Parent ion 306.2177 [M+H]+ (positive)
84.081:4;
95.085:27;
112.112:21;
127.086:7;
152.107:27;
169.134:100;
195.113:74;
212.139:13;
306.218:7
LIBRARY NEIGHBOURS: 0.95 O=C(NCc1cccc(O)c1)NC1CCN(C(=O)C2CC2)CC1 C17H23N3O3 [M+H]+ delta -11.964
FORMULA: C17H27N3O2
SMILES: O=C(NCC1=CCCCC1)NC1CCN(C(=O)C2CC2)CC1
INSTRUMENT: Orbitrap ID-X
COLLISION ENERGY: NCE 20%
